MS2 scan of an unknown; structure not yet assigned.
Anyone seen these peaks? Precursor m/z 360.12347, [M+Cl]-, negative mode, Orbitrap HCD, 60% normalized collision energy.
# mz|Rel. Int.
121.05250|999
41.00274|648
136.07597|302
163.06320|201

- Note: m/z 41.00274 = C2HO-
- Loss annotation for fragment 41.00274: C15H18ClN5O
- Neutral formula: C17H19N5O2
- Known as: 3-({IMIDAZO[1,2-A]PYRAZIN-3-YL}AMINO)-N-(4-METHOXY-2-METHYLPHENYL)PROPANAMIDE
- Structure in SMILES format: COc1ccc(NC(=O)CCNc2cnc3cnccn23)c(C)c1
